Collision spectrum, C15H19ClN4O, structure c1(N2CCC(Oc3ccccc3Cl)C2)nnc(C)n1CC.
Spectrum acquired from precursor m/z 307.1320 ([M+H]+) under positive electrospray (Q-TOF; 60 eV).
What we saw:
Product m/z  relative abundance [%]  Ion
151.099  4
149.083  3  C7H9N4+
139.098  46  C6H11N4+
111.067  100  C4H7N4+
109.052  6  C4H5N4+
96.057  4  C4H6N3+
82.041  20  C3H4N3+
CCS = 166.3
